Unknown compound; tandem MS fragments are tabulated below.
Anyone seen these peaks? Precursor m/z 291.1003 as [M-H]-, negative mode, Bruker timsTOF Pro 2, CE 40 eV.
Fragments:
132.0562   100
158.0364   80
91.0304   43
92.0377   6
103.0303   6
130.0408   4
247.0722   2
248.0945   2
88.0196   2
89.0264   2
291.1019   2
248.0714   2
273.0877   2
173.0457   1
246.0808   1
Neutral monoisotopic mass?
292.1073
What's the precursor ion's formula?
C15H11N6O-
Peak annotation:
158.0364 C8H4N3O-; 132.0562 C7H6N3-; 103.0303 C6H3N2-
Note: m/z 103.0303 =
C6H3N2-
Which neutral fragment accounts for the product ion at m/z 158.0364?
C7H7N3
Write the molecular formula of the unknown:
C15H12N6O
Degree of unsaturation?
13
Substructures:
amide, pyridine, imidazole
Inferred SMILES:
Cc1nnc2ccc(C(=O)Nc3ccc4nccn4c3)cn12
